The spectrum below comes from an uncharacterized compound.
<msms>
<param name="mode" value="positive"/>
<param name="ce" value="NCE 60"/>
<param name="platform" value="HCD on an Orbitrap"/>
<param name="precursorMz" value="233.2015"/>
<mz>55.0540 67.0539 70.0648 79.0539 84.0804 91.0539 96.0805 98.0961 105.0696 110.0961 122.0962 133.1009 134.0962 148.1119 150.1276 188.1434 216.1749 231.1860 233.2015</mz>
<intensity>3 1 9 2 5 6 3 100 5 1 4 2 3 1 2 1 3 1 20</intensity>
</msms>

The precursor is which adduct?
[M+H]+
Neutral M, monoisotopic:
232.1939
Ion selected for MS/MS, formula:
C15H25N2+
Assigned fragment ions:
216.1749 C15H22N+, 122.0962 C8H12N+, 105.0696 C8H9+, 98.0961 C6H12N+, 96.0805 C6H10N+, 91.0539 C7H7+, 84.0804 C5H10N+, 70.0648 C4H8N+
Composition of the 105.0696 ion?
C8H9+
Detected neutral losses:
H3N (ammonia) to 216.1749
Class-specific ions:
84.0804 = tetrahydropyridinium (piperidine type)
Which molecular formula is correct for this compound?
C15H24N2
Anyone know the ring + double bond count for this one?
5
What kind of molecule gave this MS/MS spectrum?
Lupin alkaloids / Aloperine and related alkaloids
Structural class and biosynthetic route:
Alkaloids > Lysine alkaloids > Quinolizidine alkaloids
Structural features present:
secondary amine; tertiary amine; piperidine
Which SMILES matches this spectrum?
C1=C2CCCNC2C2CC1C1CCCCN1C2
What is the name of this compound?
Aloperine
Which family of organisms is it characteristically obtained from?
Fabaceae
